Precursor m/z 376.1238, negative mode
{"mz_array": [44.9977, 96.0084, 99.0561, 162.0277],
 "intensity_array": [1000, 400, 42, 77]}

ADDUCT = [M+HCOO]-
NEUTRAL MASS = 331.1256
CANDIDATE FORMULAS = C13H16F3N5O2 (0.0 ppm), C15H22FNO4S (+0.7 ppm), C8H22FN7O2S2 (-1.3 ppm); 27 CHNOPSFCl formulas within 5 ppm
FORMULA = C13H16F3N5O2
FRAGMENTS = 99.0561 C4H7N2O-; 96.0084 C4H2NO2-
INSTRUMENT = Orbitrap ID-X
COLLISION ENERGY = NCE 60%
